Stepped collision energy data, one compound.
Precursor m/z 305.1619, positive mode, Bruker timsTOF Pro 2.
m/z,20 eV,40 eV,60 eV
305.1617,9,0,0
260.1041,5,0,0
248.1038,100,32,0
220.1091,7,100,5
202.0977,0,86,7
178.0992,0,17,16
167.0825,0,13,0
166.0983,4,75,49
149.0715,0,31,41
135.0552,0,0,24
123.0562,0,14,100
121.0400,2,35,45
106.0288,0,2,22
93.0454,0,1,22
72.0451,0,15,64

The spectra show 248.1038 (C12H14N3O3+) as the strongest signal at low energy, with 123.0562 (C6H7N2O+) taking its place at high energy.
- Adduct: [M+H]+
- Main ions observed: 248.1038 C12H14N3O3+, 220.1091 C11H14N3O2+, 202.0977 C11H12N3O+, 178.0992 C9H12N3O+, 166.0983 C8H12N3O+, 149.0715 C8H9N2O+, 135.0552 C7H7N2O+, 123.0562 C6H7N2O+
- Which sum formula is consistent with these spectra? C15H20N4O3
- Which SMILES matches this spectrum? CCN1CC(C(=O)Nc2ccc(C(=O)N(C)C)cn2)CC1=O
- Best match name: 6-(1-ethyl-5-oxopyrrolidine-3-amido)-N,N-dimethylpyridine-3-carboxamide
